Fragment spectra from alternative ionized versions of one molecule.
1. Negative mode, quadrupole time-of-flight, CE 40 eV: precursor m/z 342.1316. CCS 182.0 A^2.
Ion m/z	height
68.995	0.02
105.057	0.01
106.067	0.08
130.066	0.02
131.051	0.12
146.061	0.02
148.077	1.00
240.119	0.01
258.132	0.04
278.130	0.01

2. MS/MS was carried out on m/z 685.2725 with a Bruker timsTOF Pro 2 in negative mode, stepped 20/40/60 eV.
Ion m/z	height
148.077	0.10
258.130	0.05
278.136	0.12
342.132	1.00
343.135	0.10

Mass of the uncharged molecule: 343.1389 from 342.1316 as [M-H]-; 343.1399 from 685.2725 as [2M-H]-.
1. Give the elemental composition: C17H20F3NO3
2. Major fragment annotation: from the [2M-H]- precursor, 342.132 C17H19F3NO3-; 278.136 C16H18F2NO-; 258.130 C16H17FNO-; 148.077 C9H10NO-
3. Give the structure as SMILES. c1(C(=O)O)ccc(CCC(=O)NC2CCCC(C(F)(F)F)C2)cc1
